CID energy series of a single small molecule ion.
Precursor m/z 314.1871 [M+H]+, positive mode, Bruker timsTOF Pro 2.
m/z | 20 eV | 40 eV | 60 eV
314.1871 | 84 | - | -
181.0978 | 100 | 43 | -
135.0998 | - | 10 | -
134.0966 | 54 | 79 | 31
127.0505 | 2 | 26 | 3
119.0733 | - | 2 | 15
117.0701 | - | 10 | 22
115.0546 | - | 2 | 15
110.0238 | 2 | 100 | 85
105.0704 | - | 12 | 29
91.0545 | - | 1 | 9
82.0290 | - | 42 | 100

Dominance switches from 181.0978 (C9H13N2O2+) to 82.0290 (C4H4NO+) across the collision energy range.
Which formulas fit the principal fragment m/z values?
181.0978 C9H13N2O2+; 134.0966 C9H12N+; 127.0505 C5H7N2O2+; 119.0733 C8H9N+; 117.0701 C9H9+; 115.0546 C9H7+; 110.0238 C5H4NO2+; 105.0704 C8H9+
Elemental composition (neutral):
C18H23N3O2
What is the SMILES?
Cc1cc(C(=O)NCC(C)(C)N2CCc3ccccc3C2)on1
